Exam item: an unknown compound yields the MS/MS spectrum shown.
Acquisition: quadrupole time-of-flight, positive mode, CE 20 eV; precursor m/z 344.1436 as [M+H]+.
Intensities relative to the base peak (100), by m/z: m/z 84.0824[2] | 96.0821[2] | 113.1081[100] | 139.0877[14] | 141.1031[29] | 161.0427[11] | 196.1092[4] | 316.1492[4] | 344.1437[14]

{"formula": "C18H21N3O2S", "smiles": "O=C(NCCc1csc2ccccc12)N1CCN(C2CC2)C(=O)C1"}
